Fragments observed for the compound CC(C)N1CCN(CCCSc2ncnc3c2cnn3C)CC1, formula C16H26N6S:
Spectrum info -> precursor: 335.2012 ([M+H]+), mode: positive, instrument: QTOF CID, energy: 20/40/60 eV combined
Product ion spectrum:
335.202:100 169.171:60 207.071:50 141.139:42 98.097:13 166.031:5 179.039:5 133.051:5
Collision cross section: 178.7
